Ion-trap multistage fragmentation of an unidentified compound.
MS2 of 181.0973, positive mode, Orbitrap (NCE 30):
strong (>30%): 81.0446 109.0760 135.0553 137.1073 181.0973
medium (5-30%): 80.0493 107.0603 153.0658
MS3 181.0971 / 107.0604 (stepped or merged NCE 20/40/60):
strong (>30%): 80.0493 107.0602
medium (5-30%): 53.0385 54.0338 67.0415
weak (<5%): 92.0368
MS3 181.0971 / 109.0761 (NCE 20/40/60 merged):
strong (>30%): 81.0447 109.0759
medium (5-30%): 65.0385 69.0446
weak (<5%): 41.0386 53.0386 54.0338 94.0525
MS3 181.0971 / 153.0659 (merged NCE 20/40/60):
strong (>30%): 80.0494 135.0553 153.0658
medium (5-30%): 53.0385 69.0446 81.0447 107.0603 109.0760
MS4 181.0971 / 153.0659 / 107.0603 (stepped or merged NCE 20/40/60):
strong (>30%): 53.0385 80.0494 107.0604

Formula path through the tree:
C9H13N2O2+, minus C3H6O2 gives C6H7N2+
C9H13N2O2+, minus C3H4O2 gives C6H9N2+
C9H13N2O2+, minus C2H4 gives C7H9N2O2+, minus CH2O2 gives C6H7N2+
Q: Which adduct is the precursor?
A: [M+H]+
Q: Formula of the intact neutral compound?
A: C9H12N2O2
Q: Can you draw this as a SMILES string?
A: CCn1ncc(C(=O)O)c1C1CC1
